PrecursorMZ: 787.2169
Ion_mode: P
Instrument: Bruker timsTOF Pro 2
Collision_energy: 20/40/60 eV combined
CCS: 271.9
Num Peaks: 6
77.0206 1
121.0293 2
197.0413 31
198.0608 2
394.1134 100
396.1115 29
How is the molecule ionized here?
[2M+H]+
Best-fit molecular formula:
C19H18ClF2N3O2
Proposed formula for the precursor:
C38H37Cl2F4N6O4+
How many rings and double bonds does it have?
11
Canonical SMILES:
O=C(c1ccc(OC2CC2(F)F)cc1)N1CCC(c2ncc(Cl)cn2)CC1
